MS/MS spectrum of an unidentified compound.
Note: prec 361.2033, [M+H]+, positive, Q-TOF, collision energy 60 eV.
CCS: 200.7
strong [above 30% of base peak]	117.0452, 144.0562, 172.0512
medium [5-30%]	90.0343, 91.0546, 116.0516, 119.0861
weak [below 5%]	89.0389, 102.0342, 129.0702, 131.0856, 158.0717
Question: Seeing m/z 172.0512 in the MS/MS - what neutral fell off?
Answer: C13H19N
Question: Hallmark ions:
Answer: 91.0546 = benzyl/tropylium
Question: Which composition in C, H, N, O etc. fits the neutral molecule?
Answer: C22H24N4O
Question: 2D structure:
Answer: CCc1ccc(C2CCN(C(=O)c3ccc(-c4ncn[nH]4)cc3)CC2)cc1
Question: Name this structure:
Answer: 4-(4-ethylphenyl)-1-[4-(1H-1,2,4-triazol-5-yl)benzoyl]piperidine
